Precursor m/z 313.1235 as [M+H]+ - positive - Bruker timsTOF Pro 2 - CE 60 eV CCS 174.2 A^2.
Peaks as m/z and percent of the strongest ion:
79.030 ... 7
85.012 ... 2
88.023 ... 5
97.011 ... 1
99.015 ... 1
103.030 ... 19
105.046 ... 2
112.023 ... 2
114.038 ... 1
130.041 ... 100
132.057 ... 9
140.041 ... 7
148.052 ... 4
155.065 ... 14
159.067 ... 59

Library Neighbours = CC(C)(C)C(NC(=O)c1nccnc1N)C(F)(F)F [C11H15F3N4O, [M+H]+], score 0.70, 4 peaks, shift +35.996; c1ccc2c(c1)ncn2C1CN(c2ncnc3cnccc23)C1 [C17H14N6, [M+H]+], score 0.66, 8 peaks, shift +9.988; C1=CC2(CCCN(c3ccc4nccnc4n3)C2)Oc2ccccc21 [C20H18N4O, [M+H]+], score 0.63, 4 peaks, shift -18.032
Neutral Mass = 312.1157
Candidate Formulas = C9H15F3N6O3 (+1.4 ppm), C15H16N6S (+1.6 ppm), C14H18ClFN4O (+2.9 ppm), C17H17ClN4 (+6.6 ppm); 48 CHNOPSFCl formulas within 10 ppm
Formula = C15H16N6S
Fragments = 159.067 C8H7N4+, 155.065 C7H11N2S+, 140.041 C6H8N2S+, 132.057 C7H6N3+, 130.041 C7H4N3+
Smiles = CN(C)c1nc2c(s1)CN(c1ccc3nccnc3n1)CC2
